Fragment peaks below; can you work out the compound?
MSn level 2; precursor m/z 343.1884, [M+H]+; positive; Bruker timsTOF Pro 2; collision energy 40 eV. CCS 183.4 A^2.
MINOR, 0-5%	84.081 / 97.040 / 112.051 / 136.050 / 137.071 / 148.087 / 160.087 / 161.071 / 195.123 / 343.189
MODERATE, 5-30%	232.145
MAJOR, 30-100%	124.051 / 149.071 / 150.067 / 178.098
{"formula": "C17H22N6O2", "name": "N-[1-(3-oxo-3,4-dihydropyrazin-2-yl)piperidin-3-yl]-4,5,6,7-tetrahydro-2H-indazole-3-carboxamide", "smiles": "O=C(NC1CCCN(c2ncc[nH]c2=O)C1)c1[nH]nc2c1CCCC2"}
